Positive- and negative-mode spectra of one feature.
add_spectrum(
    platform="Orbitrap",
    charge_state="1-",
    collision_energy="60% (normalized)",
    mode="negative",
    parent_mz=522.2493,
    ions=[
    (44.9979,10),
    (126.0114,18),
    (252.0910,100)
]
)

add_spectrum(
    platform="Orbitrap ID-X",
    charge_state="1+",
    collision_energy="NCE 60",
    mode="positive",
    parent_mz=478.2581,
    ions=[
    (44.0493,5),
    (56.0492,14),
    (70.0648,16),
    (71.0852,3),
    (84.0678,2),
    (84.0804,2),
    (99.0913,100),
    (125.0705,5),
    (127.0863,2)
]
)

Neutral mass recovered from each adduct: 477.2511 from 522.2493 as [M+HCOO]-, 477.2508 from 478.2581 as [M+H]+.
So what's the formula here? C24H36ClN5O3
Annotate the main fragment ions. from the [M+H]+ precursor, 125.0705 C6H9N2O+, 99.0913 C5H11N2+, 70.0648 C4H8N+, 56.0492 C3H6N+, 44.0493 C2H6N+
Report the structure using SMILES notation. CCC(CC)C(=O)N1CCC(NC(=O)N2CCN(CC(=O)Nc3ccccc3Cl)CC2)CC1
